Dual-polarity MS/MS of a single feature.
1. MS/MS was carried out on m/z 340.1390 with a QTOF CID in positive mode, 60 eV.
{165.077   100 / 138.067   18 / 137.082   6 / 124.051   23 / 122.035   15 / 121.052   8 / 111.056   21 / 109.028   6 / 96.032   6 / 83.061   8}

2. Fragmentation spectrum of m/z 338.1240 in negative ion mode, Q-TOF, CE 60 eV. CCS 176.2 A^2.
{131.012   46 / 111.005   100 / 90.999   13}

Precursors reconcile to 339.1317 from 340.1390 as [M+H]+, 339.1313 from 338.1240 as [M-H]-.
Suggest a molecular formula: C15H16F3N5O. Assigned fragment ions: from the [M-H]- precursor, 131.012 C6H2F3-, 111.005 C6HF2-, 90.999 C6F-. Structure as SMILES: CN(Cc1cc(F)c(F)c(F)c1)C(=O)Nc1cncnc1N(C)C.
